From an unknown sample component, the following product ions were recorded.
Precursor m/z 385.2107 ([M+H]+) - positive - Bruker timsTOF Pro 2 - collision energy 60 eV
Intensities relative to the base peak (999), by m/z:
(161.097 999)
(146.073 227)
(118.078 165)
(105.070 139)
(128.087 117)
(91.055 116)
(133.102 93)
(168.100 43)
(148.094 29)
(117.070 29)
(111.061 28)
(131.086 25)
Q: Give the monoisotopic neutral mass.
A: 384.2025
Q: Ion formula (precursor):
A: C20H28F3N2O2+
Q: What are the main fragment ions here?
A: 161.097 C11H13O+; 146.073 C10H10O+; 133.102 C10H13+; 128.087 C7H11FN+; 118.078 C9H10+
Q: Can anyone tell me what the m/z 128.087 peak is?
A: C7H11FN+
Q: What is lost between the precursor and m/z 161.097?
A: C9H15F3N2O
Q: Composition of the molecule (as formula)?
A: C20H27F3N2O2
Q: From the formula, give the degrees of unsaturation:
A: 7
Q: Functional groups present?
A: amide, benzene ring, pyrrolidine, trifluoromethyl
Q: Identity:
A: 4-tert-butyl-N-{2-[2,2-dimethyl-3-(trifluoromethyl)pyrrolidin-1-yl]-2-oxoethyl}benzamide
Q: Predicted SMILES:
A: CC(C)(C)c1ccc(C(=O)NCC(=O)N2CCC(C(F)(F)F)C2(C)C)cc1
